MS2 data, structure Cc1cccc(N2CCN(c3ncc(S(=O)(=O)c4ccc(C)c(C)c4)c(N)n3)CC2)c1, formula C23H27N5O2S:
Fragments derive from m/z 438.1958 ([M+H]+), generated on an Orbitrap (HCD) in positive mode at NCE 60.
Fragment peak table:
**s, over 30%** 305.107 [C14H17N4O2S+], 136.074 [C6H8N4+]
**m, 5 to 30%** 135.066 [C6H7N4+], 134.096 [C9H12N+], 151.061, 331.122 [C16H19N4O2S+], 152.069, 199.028 [C6H7N4O2S+], 119.072 [C8H9N+]
**w, up to 5%** 184.041 [C6H8N4OS+], 132.080 [C9H10N+], 123.066 [C5H7N4+]
